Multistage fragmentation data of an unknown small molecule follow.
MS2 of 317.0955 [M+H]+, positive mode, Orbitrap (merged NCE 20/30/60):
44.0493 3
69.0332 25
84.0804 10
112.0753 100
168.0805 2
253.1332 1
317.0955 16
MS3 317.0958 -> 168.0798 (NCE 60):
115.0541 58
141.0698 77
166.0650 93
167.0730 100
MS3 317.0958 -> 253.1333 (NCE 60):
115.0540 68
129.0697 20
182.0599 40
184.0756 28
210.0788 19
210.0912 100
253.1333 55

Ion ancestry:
C16H17N2O3S+ -(C4H7NO3S)-> C12H10N+
C16H17N2O3S+ -(O2S)-> C16H17N2O+
1. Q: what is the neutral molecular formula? C16H16N2O3S
2. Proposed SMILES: O=C1CCCN1CCN1c2cccc3cccc(c23)S1(=O)=O
